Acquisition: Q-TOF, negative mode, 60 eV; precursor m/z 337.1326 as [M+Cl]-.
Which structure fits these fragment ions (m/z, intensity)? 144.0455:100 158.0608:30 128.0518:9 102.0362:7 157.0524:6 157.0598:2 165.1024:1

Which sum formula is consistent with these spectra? C17H22N2O3. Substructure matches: amide, alcohol, benzene ring, pyridine. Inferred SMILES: CC(C)(O)C(C)(C)NC(=O)Cn1ccc(=O)c2ccccc21.
